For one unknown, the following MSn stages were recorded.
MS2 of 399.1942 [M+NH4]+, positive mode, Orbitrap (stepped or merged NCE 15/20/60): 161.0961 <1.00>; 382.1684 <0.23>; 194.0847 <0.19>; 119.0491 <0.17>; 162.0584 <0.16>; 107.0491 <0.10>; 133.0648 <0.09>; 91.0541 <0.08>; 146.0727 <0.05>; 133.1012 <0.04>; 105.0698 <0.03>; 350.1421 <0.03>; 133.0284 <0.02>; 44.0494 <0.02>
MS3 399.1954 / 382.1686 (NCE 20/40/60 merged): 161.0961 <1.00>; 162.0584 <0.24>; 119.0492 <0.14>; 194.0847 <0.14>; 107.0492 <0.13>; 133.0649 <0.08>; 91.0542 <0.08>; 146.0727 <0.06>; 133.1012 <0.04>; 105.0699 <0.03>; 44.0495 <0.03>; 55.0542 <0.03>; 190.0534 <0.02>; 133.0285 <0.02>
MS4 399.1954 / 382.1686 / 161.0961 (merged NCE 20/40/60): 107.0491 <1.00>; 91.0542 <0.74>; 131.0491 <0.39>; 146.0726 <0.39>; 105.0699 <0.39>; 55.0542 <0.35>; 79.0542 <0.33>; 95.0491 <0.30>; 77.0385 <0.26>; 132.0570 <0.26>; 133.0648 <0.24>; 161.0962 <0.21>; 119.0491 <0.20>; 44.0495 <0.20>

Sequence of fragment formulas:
C19H31N2O5S+, minus H3N gives C19H28NO5S+, minus C8H15NO4S gives C11H13O+
FORMULA: C19H27NO5S
NAME: N-(1,1-dioxo-1lambda6-thiolan-3-yl)-N-(2-methoxyethyl)-2,2-dimethyl-3,4-dihydro-2H-1-benzopyran-4-carboxamide
SMILES: COCCN(C(=O)C1CC(C)(C)Oc2ccccc21)C1CCS(=O)(=O)C1
